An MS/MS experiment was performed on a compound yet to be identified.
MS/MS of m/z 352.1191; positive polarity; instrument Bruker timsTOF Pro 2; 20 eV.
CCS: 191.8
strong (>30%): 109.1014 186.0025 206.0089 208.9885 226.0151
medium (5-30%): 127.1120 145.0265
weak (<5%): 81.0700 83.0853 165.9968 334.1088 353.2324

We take [M+H]+, so the intact neutral weighs 352.1191 - 1.0073 = 351.1118 Da.
Formula: C15H20F3NO3S, +0.6 ppm, RDBE 5 (one of 83 candidates at 10 ppm).
What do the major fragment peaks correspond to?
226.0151 C7H7F3NO2S+, loss of C8H14O
208.9885 C7H4F3O2S+, loss of C8H17NO
145.0265 C7H4F3+, loss of C8H17NO3S
127.1120 C8H15O+, loss of C7H6F3NO2S
109.1014 C8H13+, loss of C7H8F3NO3S
The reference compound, O=S(=O)(NC1CCCCCC1CO)c1ccccc1C(F)(F)F, has the formula C15H20F3NO3S.
